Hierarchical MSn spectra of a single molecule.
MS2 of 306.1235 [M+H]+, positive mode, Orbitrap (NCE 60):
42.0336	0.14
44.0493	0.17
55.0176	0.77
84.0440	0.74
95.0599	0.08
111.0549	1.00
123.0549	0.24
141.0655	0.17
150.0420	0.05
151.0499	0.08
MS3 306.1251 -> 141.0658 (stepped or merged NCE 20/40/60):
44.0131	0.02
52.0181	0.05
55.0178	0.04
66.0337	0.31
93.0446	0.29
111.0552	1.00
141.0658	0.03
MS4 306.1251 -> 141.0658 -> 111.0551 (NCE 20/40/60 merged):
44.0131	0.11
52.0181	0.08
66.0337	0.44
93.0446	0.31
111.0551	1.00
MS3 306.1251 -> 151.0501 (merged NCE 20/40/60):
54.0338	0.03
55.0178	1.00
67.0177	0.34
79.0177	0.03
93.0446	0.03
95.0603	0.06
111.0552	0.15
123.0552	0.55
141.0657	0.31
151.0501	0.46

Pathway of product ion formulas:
C15H17FN3O3+ -(C8H10FNO)-> C7H7N2O2+
FORMULA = C15H16FN3O3
SMILES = Cc1cc(=O)n(CC(=O)NCCOc2ccc(F)cc2)cn1
